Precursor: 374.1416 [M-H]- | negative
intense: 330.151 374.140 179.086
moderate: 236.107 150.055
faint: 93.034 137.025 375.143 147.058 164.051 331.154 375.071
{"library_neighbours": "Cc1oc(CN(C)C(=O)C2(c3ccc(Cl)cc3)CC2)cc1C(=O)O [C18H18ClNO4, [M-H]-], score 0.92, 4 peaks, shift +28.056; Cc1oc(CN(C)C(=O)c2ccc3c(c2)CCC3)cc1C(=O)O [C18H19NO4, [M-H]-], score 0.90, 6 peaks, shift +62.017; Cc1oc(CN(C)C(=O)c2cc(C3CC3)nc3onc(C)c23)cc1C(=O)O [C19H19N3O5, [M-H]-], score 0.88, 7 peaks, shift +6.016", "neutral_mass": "375.1482", "candidate_formulas": "C13H19F6N5O (-1.3 ppm), C20H22FNO5 (+1.8 ppm), C18H19F2N5O2 (-4.8 ppm), C21H21N5S (-7.7 ppm); 87 CHNOPSFCl formulas within 10 ppm", "formula": "C20H22FNO5", "precursor_ion": "C20H21FNO5-", "fragments": "330.151 C19H21FNO3-, 150.055 C8H8NO2-, 93.034 C6H5O-", "smiles": "Cc1oc(CN(C)C(=O)C2(c3ccc(F)cc3)CCOCC2)cc1C(=O)O", "name": "5-({1-[4-(4-fluorophenyl)oxan-4-yl]-N-methylformamido}methyl)-2-methylfuran-3-carboxylic acid", "instrument": "Bruker timsTOF Pro 2", "collision_energy": "stepped 20/40/60 eV", "ccs": "201.3"}
